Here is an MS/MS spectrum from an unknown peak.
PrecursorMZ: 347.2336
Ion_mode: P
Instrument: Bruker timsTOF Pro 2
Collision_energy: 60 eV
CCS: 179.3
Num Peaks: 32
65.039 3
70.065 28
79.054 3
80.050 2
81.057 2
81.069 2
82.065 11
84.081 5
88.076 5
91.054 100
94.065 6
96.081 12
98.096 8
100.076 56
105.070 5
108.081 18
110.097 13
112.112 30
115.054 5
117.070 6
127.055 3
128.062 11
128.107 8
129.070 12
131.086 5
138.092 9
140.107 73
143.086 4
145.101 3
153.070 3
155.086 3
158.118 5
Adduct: [M+H]+
Fragments: 140.107 C8H14NO+, 100.076 C5H10NO+, 91.054 C7H7+
Formula: C20H30N2O3
Smiles: CC(O)(CNC(=O)CC1CC(c2ccccc2)C1)CN1CCOCC1
Name: N-[2-hydroxy-2-methyl-3-(morpholin-4-yl)propyl]-2-(3-phenylcyclobutyl)acetamide
